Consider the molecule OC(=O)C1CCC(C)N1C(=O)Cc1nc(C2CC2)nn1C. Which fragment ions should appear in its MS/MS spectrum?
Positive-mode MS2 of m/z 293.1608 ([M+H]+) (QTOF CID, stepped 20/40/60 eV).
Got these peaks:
               Peak                 m/e  Relative intensity          annotation
===============================================================================
                  1              84.081                  21             C5H10N+
                  2              95.061                   8
                  3              96.068                   6
                  4             136.087                  31            C7H10N3+
                  5             164.082                  28           C8H10N3O+
                  6             182.093                  10
                  7             247.156                  21          C13H19N4O+
                  8             293.163                 100         C14H21N4O3+
Collision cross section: 169.5
